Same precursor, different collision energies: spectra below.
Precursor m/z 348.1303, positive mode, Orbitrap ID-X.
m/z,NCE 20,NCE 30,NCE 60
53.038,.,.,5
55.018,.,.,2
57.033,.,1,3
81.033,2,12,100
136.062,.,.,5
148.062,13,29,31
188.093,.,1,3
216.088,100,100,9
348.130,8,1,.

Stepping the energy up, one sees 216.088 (C10H10N5O+) lose its lead to 81.033 (C5H5O+).
Adduct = [M+H]+
Fragments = 216.088 C10H10N5O+; 148.062 C6H6N5+; 81.033 C5H5O+
Formula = C15H17N5O5
Smiles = OCC1OC(n2cnc3c(NCc4ccco4)ncnc32)C(O)C1O
Name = Kinetin riboside
Main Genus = Cocos
